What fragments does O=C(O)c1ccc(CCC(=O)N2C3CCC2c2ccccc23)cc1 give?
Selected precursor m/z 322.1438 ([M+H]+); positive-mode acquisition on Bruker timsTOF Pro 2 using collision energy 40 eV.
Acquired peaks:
#Ion m/z,Relative,ion
129.0700,100,C10H9+
131.0494,46,C9H7O+
105.0704,26,C8H9+
149.0599,23,C9H9O2+
176.0708,22,C10H10NO2+
135.0444,20,C8H7O2+
128.0623,19,C10H8+
103.0545,8,C8H7+
CCS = 177.6
